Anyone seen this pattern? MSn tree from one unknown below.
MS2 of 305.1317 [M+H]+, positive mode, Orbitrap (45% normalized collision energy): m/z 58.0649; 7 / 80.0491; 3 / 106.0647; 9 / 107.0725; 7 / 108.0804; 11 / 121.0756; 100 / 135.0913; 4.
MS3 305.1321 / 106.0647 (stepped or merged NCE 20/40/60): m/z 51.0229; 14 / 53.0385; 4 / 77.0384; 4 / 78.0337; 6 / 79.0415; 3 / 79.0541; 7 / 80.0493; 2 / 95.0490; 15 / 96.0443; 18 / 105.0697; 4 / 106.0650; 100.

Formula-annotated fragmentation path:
C16H21N2O2S+, minus C9H13NO2S gives C7H8N+
{"formula": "C16H20N2O2S", "smiles": "Cc1ccc(C)c(S(=O)(=O)N(C)C(C)c2cccnc2)c1"}
